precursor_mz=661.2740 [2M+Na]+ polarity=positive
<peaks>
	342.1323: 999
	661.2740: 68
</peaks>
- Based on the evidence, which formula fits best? C17H21NO5
- Fragment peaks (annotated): 342.1323 C17H21NNaO5+
- Instrument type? Bruker timsTOF Pro 2
- CE: 20/40/60 eV combined
- CCS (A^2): 235.3
